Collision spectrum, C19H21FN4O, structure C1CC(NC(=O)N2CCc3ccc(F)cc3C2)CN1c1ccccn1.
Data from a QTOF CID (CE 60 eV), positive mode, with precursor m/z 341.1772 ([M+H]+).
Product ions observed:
| m/z | rel. int. | ion |
|---|---|---|
| 78.035 | 394 |  |
| 107.061 | 192 |  |
| 109.046 | 114 | C7H6F+ |
| 115.055 | 258 |  |
| 118.066 | 111 |  |
| 119.061 | 244 |  |
| 130.066 | 119 |  |
| 131.062 | 224 |  |
| 132.069 | 589 |  |
| 133.046 | 315 | C9H6F+ |
| 134.042 | 262 | C8H5FN+ |
| 135.062 | 211 | C9H8F+ |
| 140.050 | 194 |  |
| 145.077 | 371 |  |
| 147.093 | 927 |  |
| 158.041 | 89 | C10H5FN+ |
| 160.057 | 999 | C10H7FN+ |
| 162.067 | 78 | C8H8N3O+ |
| 178.067 | 88 | C10H9FNO+ |
| 190.099 | 268 | C10H12N3O+ |
Ion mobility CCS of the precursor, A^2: 181.9
